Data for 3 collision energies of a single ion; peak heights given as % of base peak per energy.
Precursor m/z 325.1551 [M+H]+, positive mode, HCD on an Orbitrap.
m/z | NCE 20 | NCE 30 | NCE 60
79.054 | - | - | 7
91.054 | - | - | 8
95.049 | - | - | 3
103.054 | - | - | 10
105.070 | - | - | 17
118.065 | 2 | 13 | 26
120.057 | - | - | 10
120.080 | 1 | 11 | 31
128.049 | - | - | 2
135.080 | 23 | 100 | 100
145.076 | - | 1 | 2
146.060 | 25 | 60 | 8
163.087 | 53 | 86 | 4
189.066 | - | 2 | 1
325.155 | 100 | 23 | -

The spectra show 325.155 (C19H21N2O3+) as the strongest signal at low energy, with 135.080 (C9H11O+) taking its place at high energy.
formula	C19H20N2O3
smiles	c1c(CC(=O)Nc2cccc3c2CCNC3=O)ccc(C)c1OC
name	2-(3-methoxy-4-methylphenyl)-N-(1-oxo-1,2,3,4-tetrahydroisoquinolin-5-yl)acetamide
